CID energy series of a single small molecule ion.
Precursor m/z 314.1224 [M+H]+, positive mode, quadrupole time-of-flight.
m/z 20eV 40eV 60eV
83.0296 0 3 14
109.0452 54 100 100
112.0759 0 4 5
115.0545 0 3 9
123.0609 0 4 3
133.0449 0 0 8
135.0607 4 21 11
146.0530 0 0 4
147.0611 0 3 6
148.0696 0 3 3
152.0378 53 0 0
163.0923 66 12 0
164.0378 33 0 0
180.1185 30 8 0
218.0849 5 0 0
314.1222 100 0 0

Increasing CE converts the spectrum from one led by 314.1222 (C15H21FNO3S+) to one led by 109.0452 (C7H6F+).
1. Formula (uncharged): C15H20FNO3S
2. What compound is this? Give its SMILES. CCS(=O)(=O)CC(=O)N1CCCC1Cc1ccc(F)cc1
